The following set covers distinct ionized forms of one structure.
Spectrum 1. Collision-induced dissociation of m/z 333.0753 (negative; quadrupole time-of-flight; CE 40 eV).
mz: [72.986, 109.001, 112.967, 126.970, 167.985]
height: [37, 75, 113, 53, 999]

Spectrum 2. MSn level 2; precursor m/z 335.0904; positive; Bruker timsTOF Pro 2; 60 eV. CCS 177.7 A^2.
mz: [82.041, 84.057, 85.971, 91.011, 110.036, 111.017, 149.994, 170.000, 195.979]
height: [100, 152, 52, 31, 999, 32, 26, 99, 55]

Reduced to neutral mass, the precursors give 334.0826 from 333.0753 as [M-H]-, 334.0831 from 335.0904 as [M+H]+.
Question: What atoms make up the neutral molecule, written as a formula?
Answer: C11H13F3N6OS
Question: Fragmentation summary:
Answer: from the [M+H]+ precursor, 195.979 C4HF3N3OS+, 170.000 C3H3F3N3S+, 110.036 C4H4N3O+, 84.057 C3H6N3+
Question: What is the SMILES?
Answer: n1cc(NC(=O)Nc2nnc(C(F)(F)F)s2)cn1CC(C)C
